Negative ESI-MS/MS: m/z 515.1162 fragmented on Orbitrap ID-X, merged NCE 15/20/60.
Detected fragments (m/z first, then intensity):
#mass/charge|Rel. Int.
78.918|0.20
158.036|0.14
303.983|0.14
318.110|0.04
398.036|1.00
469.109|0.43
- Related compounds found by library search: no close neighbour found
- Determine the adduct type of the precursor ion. [M+HCOO]-
- So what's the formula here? C20H23BrN8O
- Can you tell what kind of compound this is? N-phenylureas
- Proposed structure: O=C(Nc1cccc(Nc2ncc(Br)c(NCCc3cnc[nH]3)n2)c1)N1CCCC1
